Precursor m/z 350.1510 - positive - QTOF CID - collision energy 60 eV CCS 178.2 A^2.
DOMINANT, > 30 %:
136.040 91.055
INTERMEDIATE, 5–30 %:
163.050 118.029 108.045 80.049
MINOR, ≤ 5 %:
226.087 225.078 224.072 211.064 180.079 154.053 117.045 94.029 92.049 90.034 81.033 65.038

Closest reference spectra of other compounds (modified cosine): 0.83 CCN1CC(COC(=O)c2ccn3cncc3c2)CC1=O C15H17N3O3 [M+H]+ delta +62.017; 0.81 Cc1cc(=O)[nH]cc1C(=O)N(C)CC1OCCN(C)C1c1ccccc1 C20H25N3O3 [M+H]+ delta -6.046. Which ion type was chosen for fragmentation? [M+H]+. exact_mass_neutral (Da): 349.1426. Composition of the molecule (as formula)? C20H19N3O3. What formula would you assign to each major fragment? 163.050 C8H7N2O2+; 136.040 C7H6NO2+; 117.045 C7H5N2+; 108.045 C6H6NO+; 91.055 C7H7+; 90.034 C6H4N+; 81.033 C5H5O+; 80.049 C5H6N+. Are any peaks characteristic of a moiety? 91.055 = benzyl/tropylium. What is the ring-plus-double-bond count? 13. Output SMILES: O=C(OCC1CC(=O)N(Cc2ccccc2)C1)c1ccn2cncc2c1.
